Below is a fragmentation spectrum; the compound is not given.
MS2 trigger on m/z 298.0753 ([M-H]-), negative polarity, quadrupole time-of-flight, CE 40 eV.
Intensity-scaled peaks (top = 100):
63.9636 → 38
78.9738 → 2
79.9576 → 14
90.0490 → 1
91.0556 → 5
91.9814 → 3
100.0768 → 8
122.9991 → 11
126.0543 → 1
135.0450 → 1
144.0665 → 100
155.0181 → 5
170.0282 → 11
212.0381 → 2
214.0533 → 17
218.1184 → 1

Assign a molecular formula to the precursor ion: C13H16NO5S-. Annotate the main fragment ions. 214.0533 C9H12NO3S-; 144.0665 C6H10NO3-; 63.9636 O2S-. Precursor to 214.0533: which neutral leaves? C4H4O2. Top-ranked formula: C13H17NO5S. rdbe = 6. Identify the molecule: 2-(4-phenylmethanesulfonylmorpholin-2-yl)acetic acid. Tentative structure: O=C(O)CC1CN(S(=O)(=O)Cc2ccccc2)CCO1.
